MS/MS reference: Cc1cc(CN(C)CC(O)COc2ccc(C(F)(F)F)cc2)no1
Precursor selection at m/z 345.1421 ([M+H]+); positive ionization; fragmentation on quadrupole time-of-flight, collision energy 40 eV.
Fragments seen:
mass/charge | height | ion
:--- | :--- | :---
262.1060 | 100 | C12H15F3NO2+
175.0370 | 16 | C8H6F3O+
139.0870 | 15 | C7H11N2O+
201.0526 | 11 | C10H8F3O+
173.0582 | 7 | C9H8F3+
153.0518 | 5 | 
94.0651 | 4 | 
133.0461 | 4 | 
145.0266 | 4 | C7H4F3+
163.0379 | 3 | 
96.0443 | 3 | C5H6NO+
123.0923 | 3 | 
Ion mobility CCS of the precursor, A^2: 179.8
